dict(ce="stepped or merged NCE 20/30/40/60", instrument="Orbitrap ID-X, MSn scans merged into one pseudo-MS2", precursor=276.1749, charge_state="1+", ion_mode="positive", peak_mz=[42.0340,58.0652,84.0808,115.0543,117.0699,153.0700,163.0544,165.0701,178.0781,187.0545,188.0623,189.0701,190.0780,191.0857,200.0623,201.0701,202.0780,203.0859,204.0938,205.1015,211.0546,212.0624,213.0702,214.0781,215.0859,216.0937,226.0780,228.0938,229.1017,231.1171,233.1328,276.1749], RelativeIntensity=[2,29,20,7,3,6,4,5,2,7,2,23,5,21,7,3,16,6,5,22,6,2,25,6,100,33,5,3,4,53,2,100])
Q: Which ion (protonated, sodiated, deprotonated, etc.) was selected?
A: [M+H]+
Q: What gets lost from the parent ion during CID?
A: C2H7N (dimethylamine or ethylamine) to 231.1171
Q: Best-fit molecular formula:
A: C20H21N
Q: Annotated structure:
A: CN(C)CCC=C1c2ccccc2C=Cc2ccccc21
Q: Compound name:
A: cyclobenzaprine
